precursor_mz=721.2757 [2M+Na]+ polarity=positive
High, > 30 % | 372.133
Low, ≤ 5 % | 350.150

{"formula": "C20H19N3O3", "instrument": "Bruker timsTOF Pro 2", "collision_energy": "40 eV", "ccs": "269.9"}
